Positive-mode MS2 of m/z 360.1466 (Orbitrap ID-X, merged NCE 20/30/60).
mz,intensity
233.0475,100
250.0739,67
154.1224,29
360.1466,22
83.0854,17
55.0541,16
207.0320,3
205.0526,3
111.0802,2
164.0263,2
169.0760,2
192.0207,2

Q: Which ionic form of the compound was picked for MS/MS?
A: [M+H]+
Q: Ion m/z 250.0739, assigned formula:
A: C12H13ClN3O+
Q: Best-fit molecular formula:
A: C19H22ClN3O2
Q: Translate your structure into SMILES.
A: O=C(CC1CCCC1)NCCn1nc(-c2ccc(Cl)cc2)ccc1=O
